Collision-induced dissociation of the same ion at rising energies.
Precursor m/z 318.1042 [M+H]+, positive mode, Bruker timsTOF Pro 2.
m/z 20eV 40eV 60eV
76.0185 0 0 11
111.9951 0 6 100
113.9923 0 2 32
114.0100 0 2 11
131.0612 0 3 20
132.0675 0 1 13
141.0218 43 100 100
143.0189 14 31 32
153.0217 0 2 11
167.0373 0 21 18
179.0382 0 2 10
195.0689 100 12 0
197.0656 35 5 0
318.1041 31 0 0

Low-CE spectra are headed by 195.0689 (C10H12ClN2+); high-CE spectra are headed by 141.0218 (C6H6ClN2+).
FRAGMENTS	195.0689 C10H12ClN2+, 179.0382 C9H8ClN2+, 167.0373 C8H8ClN2+, 153.0217 C7H6ClN2+, 141.0218 C6H6ClN2+, 132.0675 C8H8N2+, 131.0612 C8H7N2+, 114.0100 C5H5ClN+
FORMULA	C13H20ClN3O2S
NAME	N-[1-(5-chloropyridin-2-yl)piperidin-4-yl]-N-methylethane-1-sulfonamide
SMILES	CCS(=O)(=O)N(C)C1CCN(c2ccc(Cl)cn2)CC1
